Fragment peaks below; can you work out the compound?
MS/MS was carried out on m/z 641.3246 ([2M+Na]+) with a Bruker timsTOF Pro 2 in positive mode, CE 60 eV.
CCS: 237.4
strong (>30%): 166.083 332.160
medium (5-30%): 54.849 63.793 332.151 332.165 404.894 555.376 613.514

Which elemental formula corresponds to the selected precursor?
C30H46N6NaO8+
Give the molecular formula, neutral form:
C15H23N3O4
Give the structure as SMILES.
CC1CC(C(=O)O)CN(C(=O)NC2CC(=O)N(C3CC3)C2)C1
Substance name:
1-[(1-cyclopropyl-5-oxopyrrolidin-3-yl)carbamoyl]-5-methylpiperidine-3-carboxylic acid
